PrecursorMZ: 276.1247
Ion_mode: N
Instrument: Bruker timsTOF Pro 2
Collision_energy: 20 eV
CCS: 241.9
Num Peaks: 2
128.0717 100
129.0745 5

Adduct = [M-H]-
Neutral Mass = 277.1314
Precursor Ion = C15H18NO4-
Fragments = 128.0717 C6H10NO2-
Formula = C15H19NO4
Rdbe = 7
Groups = carboxylic acid; amide; benzene ring
Name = 3-[(oxan-3-yl)formamido]-2-phenylpropanoic acid
Smiles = O=C(NCC(C(=O)O)c1ccccc1)C1CCCOC1
